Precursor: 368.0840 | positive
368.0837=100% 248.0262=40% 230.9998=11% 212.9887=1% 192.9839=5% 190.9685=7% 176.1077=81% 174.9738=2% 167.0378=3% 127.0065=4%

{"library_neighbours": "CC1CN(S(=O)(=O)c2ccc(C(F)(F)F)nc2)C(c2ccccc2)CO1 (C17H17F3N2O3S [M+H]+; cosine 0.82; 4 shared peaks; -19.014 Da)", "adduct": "[M+H]+", "formula": "C16H18ClN3O3S", "fragments": "190.9685 C5H4ClN2O2S+; 176.1077 C11H14NO+; 127.0065 C5H4ClN2+", "groups": "sulfonamide, benzene ring, pyridine, morpholine, aryl chloride", "name": "5-chloro-3-[(2-methyl-5-phenylmorpholin-4-yl)sulfonyl]pyridin-2-amine", "smiles": "c1cccc(C2COC(C)CN2S(=O)(=O)c2cc(Cl)cnc2N)c1", "instrument": "Bruker timsTOF Pro 2", "collision_energy": "20 eV", "ccs": "176.7"}
